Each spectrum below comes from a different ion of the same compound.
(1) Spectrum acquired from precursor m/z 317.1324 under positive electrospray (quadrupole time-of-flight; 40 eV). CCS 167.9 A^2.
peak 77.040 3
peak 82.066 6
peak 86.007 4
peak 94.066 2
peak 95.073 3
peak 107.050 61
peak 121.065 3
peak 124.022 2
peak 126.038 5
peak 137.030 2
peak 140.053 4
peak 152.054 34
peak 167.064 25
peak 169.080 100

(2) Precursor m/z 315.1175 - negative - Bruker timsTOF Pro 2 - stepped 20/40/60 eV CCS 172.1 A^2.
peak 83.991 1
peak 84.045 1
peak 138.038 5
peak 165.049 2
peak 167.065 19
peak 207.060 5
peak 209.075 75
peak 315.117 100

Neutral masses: 316.1251 from 317.1324 as [M+H]+; 316.1248 from 315.1175 as [M-H]-.
{"formula": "C17H20N2O2S", "fragments": "from the [M+H]+ precursor, 169.080 C8H13N2S+, 167.064 C8H11N2S+, 152.054 C8H10NS+, 107.050 C7H7O+, 82.066 C5H8N+", "smiles": "O=C(CCc1ccc(O)cc1)N1CCC(c2nccs2)CC1"}
